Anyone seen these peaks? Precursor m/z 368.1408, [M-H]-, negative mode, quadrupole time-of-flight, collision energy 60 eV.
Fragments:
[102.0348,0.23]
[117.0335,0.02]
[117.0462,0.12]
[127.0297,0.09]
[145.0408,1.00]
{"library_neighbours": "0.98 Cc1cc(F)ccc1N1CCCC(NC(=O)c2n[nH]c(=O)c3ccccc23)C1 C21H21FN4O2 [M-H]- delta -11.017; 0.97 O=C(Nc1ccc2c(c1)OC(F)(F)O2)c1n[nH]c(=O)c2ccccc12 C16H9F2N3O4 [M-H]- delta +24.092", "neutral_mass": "369.1477", "formula": "C23H19N3O2", "rdbe": "16", "groups": "amide; benzene ring", "smiles": "c1(=O)[nH]nc(C(=O)NC(C)(c2ccccc2)c2ccccc2)c2ccccc12"}
